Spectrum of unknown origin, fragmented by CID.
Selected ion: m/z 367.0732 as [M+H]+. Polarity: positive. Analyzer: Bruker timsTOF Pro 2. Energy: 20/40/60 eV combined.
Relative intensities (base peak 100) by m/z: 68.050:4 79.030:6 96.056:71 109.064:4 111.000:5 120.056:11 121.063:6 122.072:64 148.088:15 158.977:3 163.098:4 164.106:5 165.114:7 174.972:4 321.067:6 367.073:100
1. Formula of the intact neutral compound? C16H16Cl2N4O2
2. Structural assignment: O=C(O)C(c1cccc(Cl)c1Cl)N1CCN(c2ncccn2)CC1
3. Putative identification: 2-(2,3-dichlorophenyl)-2-[4-(pyrimidin-2-yl)piperazin-1-yl]acetic acid
